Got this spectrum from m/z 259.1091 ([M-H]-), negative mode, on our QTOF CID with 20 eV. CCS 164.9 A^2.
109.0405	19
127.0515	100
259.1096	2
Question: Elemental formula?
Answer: C14H16N2O3
Question: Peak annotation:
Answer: 127.0515 C5H7N2O2-; 109.0405 C5H5N2O-
Question: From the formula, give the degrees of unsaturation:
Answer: 8
Question: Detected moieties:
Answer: amide; imide; benzene ring
Question: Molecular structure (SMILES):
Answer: O=C1CCC(NC(=O)CCc2ccccc2)C(=O)N1
